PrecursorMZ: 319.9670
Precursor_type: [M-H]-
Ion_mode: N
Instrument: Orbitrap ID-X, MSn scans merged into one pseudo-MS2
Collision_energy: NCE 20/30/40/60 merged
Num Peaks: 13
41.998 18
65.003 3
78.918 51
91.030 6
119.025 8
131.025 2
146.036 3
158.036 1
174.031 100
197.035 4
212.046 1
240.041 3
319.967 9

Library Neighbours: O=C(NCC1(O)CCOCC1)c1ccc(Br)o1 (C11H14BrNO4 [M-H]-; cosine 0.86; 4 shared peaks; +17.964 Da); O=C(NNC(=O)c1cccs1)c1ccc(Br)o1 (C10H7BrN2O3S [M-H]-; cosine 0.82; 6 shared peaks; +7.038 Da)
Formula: C12H8BrN3O3
Fragments: 174.031 C8H4N3O2-; 78.918 Br-; 41.998 CNO-
Diagnostic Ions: 78.918 = bromide, 41.998 = cyanate
Rdbe: 10
Groups: amide; benzene ring; furan; imidazole; aryl bromide
Smiles: O=C(Nc1ccc2[nH]c(=O)[nH]c2c1)c1ccc(Br)o1
Name: 5-bromo-N-(2-oxo-1,3-dihydrobenzimidazol-5-yl)furan-2-carboxamide
